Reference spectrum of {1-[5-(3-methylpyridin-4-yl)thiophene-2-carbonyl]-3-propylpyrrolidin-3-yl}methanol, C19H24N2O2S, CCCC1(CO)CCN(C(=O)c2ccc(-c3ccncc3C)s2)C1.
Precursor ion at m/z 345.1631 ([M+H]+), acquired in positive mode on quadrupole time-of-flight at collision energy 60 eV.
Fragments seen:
(91.0547 2) C7H7+, (117.0579 3), (118.0657 37) C8H8N+
(130.0656 15), (142.0655 2), (143.0735 3)
(144.0809 2), (160.0222 2) C9H6NS+, (174.0379 16) C10H8NS+
(175.0459 40) C10H9NS+, (176.0534 100) C10H10NS+, (189.0620 6) C11H11NS+
(202.0326 3) C11H8NOS+, (204.0485 5) C11H10NOS+, (231.0593 16) C12H11N2OS+
(245.0746 4) C13H13N2OS+, (257.0752 3) C14H13N2OS+, (285.1069 55) C16H17N2OS+
(313.1377 3) C18H21N2OS+, (345.1637 4) C19H25N2O2S+
Ion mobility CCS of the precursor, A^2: 195.0
